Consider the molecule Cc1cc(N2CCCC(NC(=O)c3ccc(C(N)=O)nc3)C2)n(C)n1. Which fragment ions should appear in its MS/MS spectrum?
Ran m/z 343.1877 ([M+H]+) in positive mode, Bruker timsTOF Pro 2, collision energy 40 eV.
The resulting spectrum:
• [110.072,22] (C5H8N3+)
• [124.087,21] (C6H10N3+)
• [149.035,69] (C7H5N2O2+)
• [163.111,31]
• [177.126,27]
• [178.134,100] (C10H16N3+)
• [232.109,41] (C12H14N3O2+)
• [343.189,22] (C17H23N6O2+)
